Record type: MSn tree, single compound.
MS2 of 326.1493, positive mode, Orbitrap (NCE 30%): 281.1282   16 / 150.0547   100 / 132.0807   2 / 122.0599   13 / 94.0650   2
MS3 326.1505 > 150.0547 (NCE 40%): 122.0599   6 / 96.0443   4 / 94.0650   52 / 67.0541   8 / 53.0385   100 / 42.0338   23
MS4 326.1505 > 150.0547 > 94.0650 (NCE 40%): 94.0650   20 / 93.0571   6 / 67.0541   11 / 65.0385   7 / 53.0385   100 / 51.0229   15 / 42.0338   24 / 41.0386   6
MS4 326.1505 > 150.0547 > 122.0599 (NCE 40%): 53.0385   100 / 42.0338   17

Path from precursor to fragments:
C18H20N3O3+ -(C10H12N2O)-> C8H8NO2+ -(C2O2)-> C6H8N+
C18H20N3O3+ -(C10H12N2O)-> C8H8NO2+ -(CO)-> C7H8NO+
1. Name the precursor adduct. [M+H]+
2. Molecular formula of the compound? C18H19N3O3
3. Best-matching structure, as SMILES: Cc1nc(C2CC2)oc1C(=O)N1Cc2ccccc2CC1C(N)=O
